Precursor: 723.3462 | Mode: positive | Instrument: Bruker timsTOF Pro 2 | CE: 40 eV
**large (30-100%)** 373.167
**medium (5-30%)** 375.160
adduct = [2M+Na]+
formula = C17H26N4O2S
